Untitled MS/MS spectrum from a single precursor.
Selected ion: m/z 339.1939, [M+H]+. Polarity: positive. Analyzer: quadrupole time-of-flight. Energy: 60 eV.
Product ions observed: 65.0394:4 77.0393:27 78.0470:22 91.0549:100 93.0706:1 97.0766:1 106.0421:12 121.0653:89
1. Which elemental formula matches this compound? C18H22N6O
2. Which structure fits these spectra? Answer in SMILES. n1ncn2nc(N3CCN(Cc4cccc(OC)c4)CC3C)ccc12
